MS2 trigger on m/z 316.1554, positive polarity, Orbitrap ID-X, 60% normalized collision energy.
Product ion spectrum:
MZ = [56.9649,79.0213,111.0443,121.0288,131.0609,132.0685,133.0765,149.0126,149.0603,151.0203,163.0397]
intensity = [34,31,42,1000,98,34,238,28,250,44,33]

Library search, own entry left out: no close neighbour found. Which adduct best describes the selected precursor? [M+H]+. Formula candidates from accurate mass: C10H23ClFN5O3 (+2.5 ppm), C18H21NO4 (+3.4 ppm), C16H23F2NOS (+4.1 ppm), C10H26ClN5O2S (-4.6 ppm); 18 CHNOPSFCl formulas within 5 ppm. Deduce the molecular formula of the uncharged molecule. C18H21NO4. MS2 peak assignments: 163.0397 C9H7O3+; 149.0603 C9H9O2+; 121.0288 C7H5O2+; 111.0443 C6H7O2+. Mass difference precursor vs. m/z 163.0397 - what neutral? C9H15NO. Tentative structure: CCOc1ccc(C(=O)NCC(O)(c2ccco2)C2CC2)cc1.
